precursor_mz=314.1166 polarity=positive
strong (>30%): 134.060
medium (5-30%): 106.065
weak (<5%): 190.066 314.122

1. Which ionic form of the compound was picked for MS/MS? [M+H-H2O]+
2. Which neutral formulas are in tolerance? C16H17F4NO2 (+1.0 ppm), C19H19F2NS (-2.2 ppm), C21H17NO3 (-2.9 ppm); 30 CHNOPSFCl formulas within 5 ppm
3. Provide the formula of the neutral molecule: C21H17NO3
4. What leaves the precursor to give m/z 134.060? C13H8O
5. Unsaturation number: 14
6. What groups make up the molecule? carboxylic acid; amide; benzene ring
7. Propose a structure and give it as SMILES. CN(C(=O)c1ccccc1-c1ccccc1C(=O)O)c1ccccc1
8. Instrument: Orbitrap ID-X
9. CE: NCE 30%
